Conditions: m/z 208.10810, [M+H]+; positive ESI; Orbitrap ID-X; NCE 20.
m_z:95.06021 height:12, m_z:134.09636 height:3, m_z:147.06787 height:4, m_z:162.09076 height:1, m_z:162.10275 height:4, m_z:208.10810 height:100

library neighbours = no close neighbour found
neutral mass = 207.1008
formula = C10H13N3O2
neutral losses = CH2O2 (formic acid (or H2O + CO)) to 162.10275
smiles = O=C(O)c1cc(N(C)C)c(C2CC2)nn1
